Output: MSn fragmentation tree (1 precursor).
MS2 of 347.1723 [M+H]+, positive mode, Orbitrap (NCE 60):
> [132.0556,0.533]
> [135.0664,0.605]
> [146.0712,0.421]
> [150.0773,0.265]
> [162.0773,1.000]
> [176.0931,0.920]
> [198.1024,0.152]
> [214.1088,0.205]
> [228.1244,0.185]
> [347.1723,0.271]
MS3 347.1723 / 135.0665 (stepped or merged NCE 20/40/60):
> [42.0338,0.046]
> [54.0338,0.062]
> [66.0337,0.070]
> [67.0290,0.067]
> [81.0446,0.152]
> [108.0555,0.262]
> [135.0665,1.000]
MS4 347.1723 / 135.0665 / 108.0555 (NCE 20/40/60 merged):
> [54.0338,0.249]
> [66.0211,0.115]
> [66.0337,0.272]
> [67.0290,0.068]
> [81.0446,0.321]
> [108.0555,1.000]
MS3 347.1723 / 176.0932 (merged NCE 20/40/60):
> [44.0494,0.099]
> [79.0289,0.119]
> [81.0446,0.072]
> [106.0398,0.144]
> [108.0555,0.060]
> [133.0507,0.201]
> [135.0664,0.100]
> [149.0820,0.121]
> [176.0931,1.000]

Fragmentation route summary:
C18H19N8+, minus C12H12N4 gives C6H7N4+, minus CHN gives C5H6N3+
C18H19N8+, minus C10H9N3 gives C8H10N5+
Question: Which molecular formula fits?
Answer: C18H18N8
Question: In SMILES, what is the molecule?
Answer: Cn1cnc2c(N3CC4CN(c5ncccc5C#N)CC4C3)ncnc21
